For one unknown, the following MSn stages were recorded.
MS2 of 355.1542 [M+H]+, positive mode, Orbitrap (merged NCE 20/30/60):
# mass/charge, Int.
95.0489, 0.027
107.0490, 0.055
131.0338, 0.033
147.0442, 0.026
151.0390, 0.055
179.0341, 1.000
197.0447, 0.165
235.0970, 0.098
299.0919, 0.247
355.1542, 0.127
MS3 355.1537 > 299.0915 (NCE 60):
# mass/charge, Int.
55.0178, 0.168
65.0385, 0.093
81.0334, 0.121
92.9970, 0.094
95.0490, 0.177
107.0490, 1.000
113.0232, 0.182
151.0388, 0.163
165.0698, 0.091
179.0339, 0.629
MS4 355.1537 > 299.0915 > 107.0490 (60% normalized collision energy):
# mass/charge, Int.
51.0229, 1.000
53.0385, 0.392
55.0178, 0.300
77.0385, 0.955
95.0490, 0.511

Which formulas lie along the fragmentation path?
C21H23O5+ -(C4H8)-> C17H15O5+ -(C10H8O4)-> C7H7O+
formula	C21H22O5
name	Isoxanthohumol(Sophora)
smiles	COc1cc(O)c(CC=C(C)C)c2c1C(=O)CC(c1ccc(O)cc1)O2
